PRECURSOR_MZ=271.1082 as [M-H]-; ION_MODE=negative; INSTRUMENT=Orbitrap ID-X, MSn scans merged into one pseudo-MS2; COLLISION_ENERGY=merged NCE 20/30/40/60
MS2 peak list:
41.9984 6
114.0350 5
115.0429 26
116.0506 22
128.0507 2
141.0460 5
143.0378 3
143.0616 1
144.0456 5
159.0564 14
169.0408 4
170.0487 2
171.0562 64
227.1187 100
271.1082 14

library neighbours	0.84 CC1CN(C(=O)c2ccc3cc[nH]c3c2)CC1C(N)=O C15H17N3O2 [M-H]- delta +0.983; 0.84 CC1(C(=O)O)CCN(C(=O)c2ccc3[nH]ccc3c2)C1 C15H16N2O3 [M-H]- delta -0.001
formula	C15H16N2O3
smiles	O=C(O)CC1CCCN1C(=O)c1ccc2cc[nH]c2c1
